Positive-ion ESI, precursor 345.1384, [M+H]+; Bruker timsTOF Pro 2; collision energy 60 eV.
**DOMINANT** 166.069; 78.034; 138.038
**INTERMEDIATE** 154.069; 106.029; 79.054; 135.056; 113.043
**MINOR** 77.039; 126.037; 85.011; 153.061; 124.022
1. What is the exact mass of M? 344.1307
2. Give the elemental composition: C17H20N4O2S
3. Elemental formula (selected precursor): C17H21N4O2S+
4. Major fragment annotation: 166.069 C9H12NS+, 154.069 C8H12NS+, 138.038 C7H8NS+, 106.029 C6H4NO+, 78.034 C5H4N+
5. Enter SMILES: O=C(CNC(=O)c1ccccn1)NCCc1nc2c(s1)CCCC2
